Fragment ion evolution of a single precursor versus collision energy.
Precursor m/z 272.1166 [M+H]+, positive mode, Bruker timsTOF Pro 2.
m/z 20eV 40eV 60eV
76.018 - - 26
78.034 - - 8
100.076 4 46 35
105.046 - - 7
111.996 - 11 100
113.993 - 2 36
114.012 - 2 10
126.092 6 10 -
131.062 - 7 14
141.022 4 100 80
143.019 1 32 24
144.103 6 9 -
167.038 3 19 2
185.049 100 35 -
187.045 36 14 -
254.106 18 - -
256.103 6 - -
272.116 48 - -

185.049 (C8H10ClN2O+) dominates at low energy and 111.996 (C5H3ClN+) at high energy.
Product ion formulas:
254.106 C12H17ClN3O+; 185.049 C8H10ClN2O+; 167.038 C8H8ClN2+; 141.022 C6H6ClN2+; 126.092 C7H12NO+; 114.012 C5H5ClN+; 111.996 C5H3ClN+; 100.076 C5H10NO+
From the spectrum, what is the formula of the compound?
C12H18ClN3O2
Which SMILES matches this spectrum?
OC(CNc1ccc(Cl)cn1)CN1CCOCC1
